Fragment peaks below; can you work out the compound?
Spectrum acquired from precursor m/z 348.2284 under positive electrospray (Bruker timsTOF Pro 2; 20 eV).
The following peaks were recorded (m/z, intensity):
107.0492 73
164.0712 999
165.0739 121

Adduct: [M+H]+. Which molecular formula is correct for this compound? C19H29N3O3. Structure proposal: CC(C)C(=O)N1CCC(NCc2ccc(OCC(N)=O)cc2)C(C)C1.
